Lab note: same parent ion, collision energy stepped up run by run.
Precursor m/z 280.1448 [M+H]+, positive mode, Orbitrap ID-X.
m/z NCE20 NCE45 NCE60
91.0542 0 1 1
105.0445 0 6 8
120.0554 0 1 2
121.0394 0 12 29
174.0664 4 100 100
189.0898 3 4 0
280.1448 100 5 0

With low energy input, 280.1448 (C17H18N3O+) is the prominent product ion; with high energy input, 174.0664 (C9H8N3O+) is.
For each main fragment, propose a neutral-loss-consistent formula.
174.0664 C9H8N3O+, 121.0394 C6H5N2O+
Suggest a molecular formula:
C17H17N3O
Enter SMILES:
c1ccccc1CC(CC)c1nc(-c2cccnc2)no1
